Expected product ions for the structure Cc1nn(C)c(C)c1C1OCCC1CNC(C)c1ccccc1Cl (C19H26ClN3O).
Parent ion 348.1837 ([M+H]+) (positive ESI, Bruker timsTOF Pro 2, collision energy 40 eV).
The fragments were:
[270.0630,100]
[269.0717,20]
[268.0704,7]
[268.0671,11]
[181.1346,22] (C10H17N2O+)
[172.9904,19]
[139.0315,29] (C8H8Cl+)
[138.0923,6] (C8H12NO+)
[123.0896,11]
CCS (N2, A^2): 177.4
